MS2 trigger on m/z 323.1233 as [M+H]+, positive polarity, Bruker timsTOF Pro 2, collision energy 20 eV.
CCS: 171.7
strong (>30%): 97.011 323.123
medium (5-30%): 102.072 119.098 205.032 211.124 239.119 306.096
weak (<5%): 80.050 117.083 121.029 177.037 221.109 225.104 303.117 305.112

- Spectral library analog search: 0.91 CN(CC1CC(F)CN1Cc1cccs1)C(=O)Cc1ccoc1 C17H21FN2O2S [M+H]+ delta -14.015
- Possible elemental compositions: C10H19ClN6O4 (+1.2 ppm), C16H19FN2O2S (+2.8 ppm), C19H18N2OS (+6.3 ppm), C13H23FN2O2S2 (-7.7 ppm), C13H20F6S (-9.2 ppm); 62 CHNOPSFCl formulas within 10 ppm
- Proposed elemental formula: C16H19FN2O2S
- Exercise: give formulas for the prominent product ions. 306.096 C16H17FNO2S+; 239.119 C12H16FN2O2+; 211.124 C11H16FN2O+; 121.029 C7H5O2+; 119.098 C5H12FN2+; 102.072 C5H9FN+; 97.011 C5H5S+
- Annotated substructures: amide, tertiary amine, pyrrolidine, furan, thiophene
- Annotation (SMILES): O=C(Cc1ccoc1)NCC1CC(F)CN1Cc1cccs1
